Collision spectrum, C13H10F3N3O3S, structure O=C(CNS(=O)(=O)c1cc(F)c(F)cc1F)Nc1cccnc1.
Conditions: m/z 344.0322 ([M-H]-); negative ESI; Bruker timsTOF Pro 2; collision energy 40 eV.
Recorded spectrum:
1) (131.011, 1.00)
2) (209.985, 0.89)
3) (93.046, 0.45)
4) (205.059, 0.43)
5) (189.978, 0.27)
6) (111.005, 0.24)
7) (113.020, 0.24)
8) (77.966, 0.12)
9) (176.982, 0.11)
10) (148.051, 0.08)
11) (194.974, 0.07)
12) (269.022, 0.06)
CCS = 169.0
